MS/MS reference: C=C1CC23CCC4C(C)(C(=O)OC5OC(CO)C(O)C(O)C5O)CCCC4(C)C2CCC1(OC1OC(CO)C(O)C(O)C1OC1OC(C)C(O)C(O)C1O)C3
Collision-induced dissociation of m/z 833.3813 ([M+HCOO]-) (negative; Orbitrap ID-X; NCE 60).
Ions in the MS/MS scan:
59.0132:190[C2H3O2-] 317.2111:999[C20H29O3-] 479.2645:631[C26H39O8-]
